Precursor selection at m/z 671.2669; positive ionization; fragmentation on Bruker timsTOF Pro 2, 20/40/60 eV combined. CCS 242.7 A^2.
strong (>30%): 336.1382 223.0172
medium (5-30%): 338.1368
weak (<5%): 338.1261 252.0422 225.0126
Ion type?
[2M+H]+
Which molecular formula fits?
C16H21N3O3S
Product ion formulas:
223.0172 C9H7N2O3S+
Write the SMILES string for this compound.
CC(C)C1CCCN1C(=O)c1nc(S(C)(=O)=O)n2ccccc12
Give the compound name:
1-{3-methanesulfonylimidazo[1,5-a]pyridine-1-carbonyl}-2-(propan-2-yl)pyrrolidine
